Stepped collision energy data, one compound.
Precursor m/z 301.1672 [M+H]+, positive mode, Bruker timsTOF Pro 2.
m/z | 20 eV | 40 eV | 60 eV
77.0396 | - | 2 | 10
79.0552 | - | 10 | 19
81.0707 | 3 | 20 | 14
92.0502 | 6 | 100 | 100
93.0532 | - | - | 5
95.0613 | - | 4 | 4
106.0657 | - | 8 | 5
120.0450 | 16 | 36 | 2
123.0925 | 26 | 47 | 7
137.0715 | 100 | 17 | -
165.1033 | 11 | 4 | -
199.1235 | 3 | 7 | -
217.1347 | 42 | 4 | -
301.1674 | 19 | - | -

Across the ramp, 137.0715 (C7H9N2O+) is the base peak at the low end and 92.0502 (C6H6N+) at the high end.
Q: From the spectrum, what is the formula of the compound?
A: C16H20N4O2
Q: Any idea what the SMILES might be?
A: c1ccc(C)nc1C(=O)NC1(c2noc(C)n2)CCCCC1
